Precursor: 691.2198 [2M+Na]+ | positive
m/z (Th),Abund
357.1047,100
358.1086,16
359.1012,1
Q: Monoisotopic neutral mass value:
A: 334.1151
Q: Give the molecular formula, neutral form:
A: C17H19FN2O2S
Q: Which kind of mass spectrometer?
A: Bruker timsTOF Pro 2
Q: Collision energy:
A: 20 eV
Q: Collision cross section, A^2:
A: 247.7
